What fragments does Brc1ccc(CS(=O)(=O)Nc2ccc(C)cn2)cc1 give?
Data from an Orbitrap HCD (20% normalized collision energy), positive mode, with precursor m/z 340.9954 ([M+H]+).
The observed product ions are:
dominant (above 30% of base peak): 168.965 [C7H6Br+]; 277.034 | intermediate (5-30%): 155.027 [C6H7N2OS+]; 340.995 [C13H14BrN2O2S+] | minor (below 5%): 197.108
